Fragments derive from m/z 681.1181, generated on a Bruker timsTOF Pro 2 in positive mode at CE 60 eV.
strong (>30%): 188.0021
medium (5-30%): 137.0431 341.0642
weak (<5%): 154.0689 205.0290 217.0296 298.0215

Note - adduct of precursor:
[2M+H]+
What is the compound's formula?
C14H16N2O4S2
Fragment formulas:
188.0021 C6H6NO4S+, 137.0431 C8H9S+
2D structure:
Cc1oc(S(N)(=O)=O)cc1C(=O)N1CCc2sccc2C1C
